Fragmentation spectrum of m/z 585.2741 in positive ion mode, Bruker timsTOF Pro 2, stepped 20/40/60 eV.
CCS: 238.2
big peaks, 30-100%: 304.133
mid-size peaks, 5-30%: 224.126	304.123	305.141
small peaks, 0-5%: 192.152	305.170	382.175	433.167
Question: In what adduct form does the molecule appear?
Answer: [2M+Na]+
Question: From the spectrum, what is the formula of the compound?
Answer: C15H20FNO3
Question: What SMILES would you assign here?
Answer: CC1(C)CC(NC(=O)Cc2ccc(O)c(F)c2)CCO1
Question: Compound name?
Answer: N-(2,2-dimethyloxan-4-yl)-2-(3-fluoro-4-hydroxyphenyl)acetamide
